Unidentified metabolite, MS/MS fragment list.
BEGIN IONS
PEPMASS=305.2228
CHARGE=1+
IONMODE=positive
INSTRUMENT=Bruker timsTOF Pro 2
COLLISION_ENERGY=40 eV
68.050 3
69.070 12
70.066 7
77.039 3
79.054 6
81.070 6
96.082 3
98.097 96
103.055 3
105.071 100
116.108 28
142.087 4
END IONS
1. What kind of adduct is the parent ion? [M+H]+
2. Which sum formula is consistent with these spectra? C18H28N2O2
3. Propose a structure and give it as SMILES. CCC(Cc1ccc(C)cc1)NC(=O)N1CCC(C(C)O)C1
4. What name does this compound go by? 3-(1-hydroxyethyl)-N-[1-(4-methylphenyl)butan-2-yl]pyrrolidine-1-carboxamide
